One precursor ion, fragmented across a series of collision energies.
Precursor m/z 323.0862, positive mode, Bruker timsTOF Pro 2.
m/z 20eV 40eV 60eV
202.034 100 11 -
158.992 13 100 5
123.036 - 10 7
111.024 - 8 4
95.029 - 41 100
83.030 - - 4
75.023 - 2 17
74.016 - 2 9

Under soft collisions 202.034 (C8H9FNO2S+) leads; under hard collisions 95.029 (C6H4F+) leads.
Q: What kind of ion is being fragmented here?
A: [M+H]+
Q: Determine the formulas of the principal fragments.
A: 202.034 C8H9FNO2S+; 158.992 C6H4FO2S+; 95.029 C6H4F+; 75.023 C6H3+
Q: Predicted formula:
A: C15H15FN2O3S
Q: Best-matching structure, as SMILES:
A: CN(CC(=O)Nc1ccccc1)S(=O)(=O)c1ccccc1F
Q: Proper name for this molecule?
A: 2-(N-methyl-2-fluorobenzenesulfonamido)-N-phenylacetamide
